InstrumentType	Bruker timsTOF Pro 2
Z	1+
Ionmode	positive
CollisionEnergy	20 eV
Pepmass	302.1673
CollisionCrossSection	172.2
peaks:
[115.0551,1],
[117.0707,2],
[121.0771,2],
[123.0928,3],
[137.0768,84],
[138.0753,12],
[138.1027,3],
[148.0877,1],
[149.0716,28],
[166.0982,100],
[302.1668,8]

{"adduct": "[M+H]+", "formula": "C17H20FN3O", "smiles": "Cc1ccc(C(C)NC(=O)c2cn(C)nc2C2CC2)cc1F"}
